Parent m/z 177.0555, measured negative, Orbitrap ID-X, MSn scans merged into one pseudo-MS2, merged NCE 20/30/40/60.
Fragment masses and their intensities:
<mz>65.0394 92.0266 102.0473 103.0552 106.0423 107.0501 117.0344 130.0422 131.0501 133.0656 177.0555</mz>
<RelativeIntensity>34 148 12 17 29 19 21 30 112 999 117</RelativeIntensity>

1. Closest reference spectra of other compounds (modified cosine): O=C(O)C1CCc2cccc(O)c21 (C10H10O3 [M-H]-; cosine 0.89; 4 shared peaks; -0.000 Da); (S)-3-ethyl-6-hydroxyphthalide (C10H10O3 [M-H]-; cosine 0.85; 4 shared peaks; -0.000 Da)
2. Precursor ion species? [M-H]-
3. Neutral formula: C10H10O3
4. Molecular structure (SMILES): O=C(O)C1CC1c1cccc(O)c1
